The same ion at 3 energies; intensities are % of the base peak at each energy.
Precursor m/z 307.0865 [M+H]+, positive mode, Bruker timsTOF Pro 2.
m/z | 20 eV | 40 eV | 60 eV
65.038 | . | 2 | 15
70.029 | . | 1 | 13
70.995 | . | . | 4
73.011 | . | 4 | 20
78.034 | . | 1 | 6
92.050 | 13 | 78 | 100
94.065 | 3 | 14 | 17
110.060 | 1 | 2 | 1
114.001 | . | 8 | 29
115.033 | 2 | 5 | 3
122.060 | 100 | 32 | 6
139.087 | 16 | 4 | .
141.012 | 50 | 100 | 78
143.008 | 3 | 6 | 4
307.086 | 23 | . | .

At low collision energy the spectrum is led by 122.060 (C7H8NO+); at high energy, 92.050 (C6H6N+) takes over.
Q: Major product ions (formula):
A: 141.012 C5H5N2OS+; 139.087 C7H11N2O+; 122.060 C7H8NO+; 94.065 C6H8N+; 92.050 C6H6N+; 70.029 C3H4NO+
Q: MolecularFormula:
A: C13H14N4O3S
Q: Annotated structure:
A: COc1ncccc1CNC(=O)C(=O)Nc1nc(C)cs1
